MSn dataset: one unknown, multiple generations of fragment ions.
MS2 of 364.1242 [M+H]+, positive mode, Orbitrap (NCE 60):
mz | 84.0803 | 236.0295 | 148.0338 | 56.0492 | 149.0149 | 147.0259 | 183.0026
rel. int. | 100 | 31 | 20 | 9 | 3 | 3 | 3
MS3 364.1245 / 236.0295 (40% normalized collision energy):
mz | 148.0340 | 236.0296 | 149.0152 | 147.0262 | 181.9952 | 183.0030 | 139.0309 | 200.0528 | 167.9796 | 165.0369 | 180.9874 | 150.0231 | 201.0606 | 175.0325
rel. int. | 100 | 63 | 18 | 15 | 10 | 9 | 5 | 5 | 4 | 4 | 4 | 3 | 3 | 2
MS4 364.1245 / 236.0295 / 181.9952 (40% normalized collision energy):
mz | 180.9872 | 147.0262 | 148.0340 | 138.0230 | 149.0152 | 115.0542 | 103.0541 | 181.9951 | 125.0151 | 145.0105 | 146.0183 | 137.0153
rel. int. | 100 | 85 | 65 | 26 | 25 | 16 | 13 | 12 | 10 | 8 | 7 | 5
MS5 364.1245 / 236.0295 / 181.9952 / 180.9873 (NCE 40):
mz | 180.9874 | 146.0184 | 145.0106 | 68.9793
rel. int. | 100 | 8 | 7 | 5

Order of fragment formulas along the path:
C18H23ClN3OS+, minus C6H12N2O gives C12H11ClNS+
Q: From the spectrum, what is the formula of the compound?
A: C18H22ClN3OS
Q: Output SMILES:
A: Cc1sc(C(C)NC(=O)C2CCCCN2)nc1-c1ccc(Cl)cc1
